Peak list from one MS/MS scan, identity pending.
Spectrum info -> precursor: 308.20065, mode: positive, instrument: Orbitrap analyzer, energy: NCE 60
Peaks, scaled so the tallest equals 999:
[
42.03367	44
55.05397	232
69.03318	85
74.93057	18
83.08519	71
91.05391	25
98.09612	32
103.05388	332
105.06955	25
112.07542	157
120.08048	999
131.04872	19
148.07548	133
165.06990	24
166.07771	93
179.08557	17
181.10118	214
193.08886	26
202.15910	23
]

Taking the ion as [M+H]+, the neutral mass is 308.20065 - 1.0073 = 307.1934 Da.
Q: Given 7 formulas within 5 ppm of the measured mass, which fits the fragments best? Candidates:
C11H23F2N7O +0.5 ppm, 35%
C21H25NO -0.8 ppm, 99%
C13H29N3O3S +1.3 ppm, 34%
C14H22FN7 +4.2 ppm, 74%
C18H26FNO2 -4.5 ppm, 85%
Given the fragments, C21H25NO is the most plausible formula (-0.8 ppm; RDBE 10).
Subformula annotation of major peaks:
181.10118 C14H13+, loss of C7H13NO
120.08048 C8H10N+, loss of C13H16O
112.07542 C6H10NO+, loss of C15H16
103.05388 C8H7+, loss of C13H19NO
55.05397 C4H7+, loss of C17H19NO
Identity: N-cyclohexyl-2,2-diphenylpropanamide, C21H25NO, structure CC(C(=O)NC1CCCCC1)(c1ccccc1)c1ccccc1.
